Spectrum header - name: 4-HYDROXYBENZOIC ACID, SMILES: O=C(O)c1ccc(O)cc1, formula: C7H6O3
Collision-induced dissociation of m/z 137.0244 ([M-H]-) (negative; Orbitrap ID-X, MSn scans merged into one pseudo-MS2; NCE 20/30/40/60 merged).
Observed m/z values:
65.039[8] 93.034[100] 137.024[7]
